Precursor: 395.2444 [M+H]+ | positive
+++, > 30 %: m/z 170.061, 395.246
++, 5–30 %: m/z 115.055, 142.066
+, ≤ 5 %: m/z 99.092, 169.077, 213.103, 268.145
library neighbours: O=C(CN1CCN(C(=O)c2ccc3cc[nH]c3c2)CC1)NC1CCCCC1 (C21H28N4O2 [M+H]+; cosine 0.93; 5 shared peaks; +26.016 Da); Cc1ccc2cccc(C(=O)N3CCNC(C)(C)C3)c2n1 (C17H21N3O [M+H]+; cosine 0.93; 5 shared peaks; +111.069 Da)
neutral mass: 394.2369
formula: C23H30N4O2
groups: amide, tertiary amine, benzene ring, pyridine, piperazine
smiles: Cc1ccc2cccc(C(=O)N3CCN(CC(=O)NC4CCCCC4)CC3)c2n1
name: N-cyclohexyl-2-[4-(2-methylquinoline-8-carbonyl)piperazin-1-yl]acetamide
instrument: Bruker timsTOF Pro 2
collision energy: 20/40/60 eV combined
ccs: 196.5
